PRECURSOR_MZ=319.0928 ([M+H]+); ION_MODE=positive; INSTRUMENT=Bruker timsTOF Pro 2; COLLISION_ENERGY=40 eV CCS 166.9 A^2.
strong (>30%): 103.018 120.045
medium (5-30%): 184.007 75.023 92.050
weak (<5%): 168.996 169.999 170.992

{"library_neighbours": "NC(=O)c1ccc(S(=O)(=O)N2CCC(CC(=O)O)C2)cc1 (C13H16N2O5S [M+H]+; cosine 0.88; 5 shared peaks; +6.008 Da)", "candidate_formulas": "C13H16F2N2O3S (+1.7 ppm), C18H19ClOS (+3.2 ppm), C10H23ClN2O3S2 (+5.2 ppm); 73 CHNOPSFCl formulas within 10 ppm", "formula": "C13H16F2N2O3S", "name": "4-{[3-(2,2-difluoroethyl)-3-methylazetidin-1-yl]sulfonyl}benzamide", "smiles": "C1N(S(=O)(=O)c2ccc(C(N)=O)cc2)CC1(C)CC(F)F"}
